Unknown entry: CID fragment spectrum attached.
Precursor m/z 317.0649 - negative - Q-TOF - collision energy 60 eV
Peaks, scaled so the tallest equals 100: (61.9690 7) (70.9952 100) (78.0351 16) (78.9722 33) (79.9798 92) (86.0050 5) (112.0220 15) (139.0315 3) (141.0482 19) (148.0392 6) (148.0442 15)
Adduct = [M-H]-
Formula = C12H18N2O4S2
Groups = carboxylic acid; sulfonamide; thiazole
Smiles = Cc1sc(CCNS(=O)(=O)CCC2CC2)nc1C(=O)O
Name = 2-[2-(2-cyclopropylethanesulfonamido)ethyl]-5-methyl-1,3-thiazole-4-carboxylic acid
